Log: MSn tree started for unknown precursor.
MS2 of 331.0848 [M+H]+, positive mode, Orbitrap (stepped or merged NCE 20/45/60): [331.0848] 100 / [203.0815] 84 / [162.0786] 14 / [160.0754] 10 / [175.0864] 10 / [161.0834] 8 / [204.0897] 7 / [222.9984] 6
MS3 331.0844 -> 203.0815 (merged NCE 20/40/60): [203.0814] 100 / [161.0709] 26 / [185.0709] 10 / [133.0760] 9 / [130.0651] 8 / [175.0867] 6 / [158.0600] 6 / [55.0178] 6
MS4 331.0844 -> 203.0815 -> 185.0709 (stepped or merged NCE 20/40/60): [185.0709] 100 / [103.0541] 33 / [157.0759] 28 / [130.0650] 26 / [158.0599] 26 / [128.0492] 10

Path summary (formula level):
C17H16ClN2O3+ -(C6H5ClO)-> C11H11N2O2+ -(H2O)-> C11H9N2O+
Elemental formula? C17H15ClN2O3. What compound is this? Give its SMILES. O=C(COc1ccc(Cl)cc1)Nc1ccc2c(c1)CCC(=O)N2. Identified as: 2-(4-chlorophenoxy)-N-(2-oxo-1,2,3,4-tetrahydroquinolin-6-yl)acetamide.
